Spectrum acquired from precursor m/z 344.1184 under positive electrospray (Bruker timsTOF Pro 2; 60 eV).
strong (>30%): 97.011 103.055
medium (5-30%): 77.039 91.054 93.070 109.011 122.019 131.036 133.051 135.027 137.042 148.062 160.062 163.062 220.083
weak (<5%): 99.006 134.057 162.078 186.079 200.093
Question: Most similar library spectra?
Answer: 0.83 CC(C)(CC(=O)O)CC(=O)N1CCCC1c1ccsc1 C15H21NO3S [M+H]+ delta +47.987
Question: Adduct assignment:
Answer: [M+H]+
Question: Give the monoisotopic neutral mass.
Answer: 343.1103
Question: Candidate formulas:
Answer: C10H23Cl2N7S (-0.4 ppm), C24H13N3 (+0.5 ppm), C16H17N5O2S (+2.4 ppm), C15H22ClN3O2S (-2.9 ppm), C10H22ClN5O4S (+8.8 ppm); 72 CHNOPSFCl formulas within 10 ppm
Question: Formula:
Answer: C16H17N5O2S
Question: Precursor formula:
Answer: C16H18N5O2S+
Question: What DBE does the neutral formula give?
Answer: 11
Question: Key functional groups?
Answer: ester; methoxy; pyrrolidine; thiophene; pyrazole; pyrimidine
Question: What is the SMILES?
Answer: COC(=O)Cn1ncc2c(N3CCCC3c3ccsc3)ncnc21
